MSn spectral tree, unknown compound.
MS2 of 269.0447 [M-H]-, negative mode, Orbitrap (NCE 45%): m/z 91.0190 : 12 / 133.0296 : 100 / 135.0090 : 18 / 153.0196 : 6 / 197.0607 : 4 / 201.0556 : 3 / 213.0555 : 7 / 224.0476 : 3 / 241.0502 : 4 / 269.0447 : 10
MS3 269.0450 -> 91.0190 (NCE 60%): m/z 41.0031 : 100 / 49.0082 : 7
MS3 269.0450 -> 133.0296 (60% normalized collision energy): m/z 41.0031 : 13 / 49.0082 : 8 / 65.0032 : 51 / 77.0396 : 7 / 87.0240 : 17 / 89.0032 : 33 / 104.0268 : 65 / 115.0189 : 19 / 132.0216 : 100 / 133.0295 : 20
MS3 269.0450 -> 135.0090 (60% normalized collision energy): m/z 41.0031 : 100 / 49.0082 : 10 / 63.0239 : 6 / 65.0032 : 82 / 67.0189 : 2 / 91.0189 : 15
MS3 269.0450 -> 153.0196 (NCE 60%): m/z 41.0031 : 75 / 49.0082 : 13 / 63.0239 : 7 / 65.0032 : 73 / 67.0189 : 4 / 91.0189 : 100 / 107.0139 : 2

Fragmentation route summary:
C15H9O5- -(C9H6O4)-> C6H3O-
C15H9O5- -(C7H4O3)-> C8H5O2-
- What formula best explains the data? C15H10O5
- Which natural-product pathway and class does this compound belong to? Shikimates and Phenylpropanoids > Flavonoids
- Best-matching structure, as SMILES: O=c1cc(-c2ccc(O)c(O)c2)oc2cc(O)ccc12
- Which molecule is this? 7,3',4'-Trihydroxyflavone
